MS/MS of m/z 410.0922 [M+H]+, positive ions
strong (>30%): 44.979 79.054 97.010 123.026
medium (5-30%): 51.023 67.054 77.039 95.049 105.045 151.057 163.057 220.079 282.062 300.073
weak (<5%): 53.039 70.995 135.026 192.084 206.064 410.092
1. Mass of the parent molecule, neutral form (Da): 409.0840
2. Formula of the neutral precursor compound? C19H23NO3S3
3. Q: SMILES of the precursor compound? O=C(N1CCC(c2cccs2)S(=O)(=O)CC1)C1(c2cccs2)CCCC1
4. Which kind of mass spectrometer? Orbitrap ID-X, MSn scans merged into one pseudo-MS2
5. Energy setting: merged NCE 15/20/40/60
